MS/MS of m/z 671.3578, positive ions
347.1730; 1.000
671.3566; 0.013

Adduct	[2M+Na]+
Formula	C20H24N2O2
Fragments	347.1730 C20H24N2NaO2+
Instrument	Bruker timsTOF Pro 2
Collision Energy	20/40/60 eV combined
Ccs	258.8
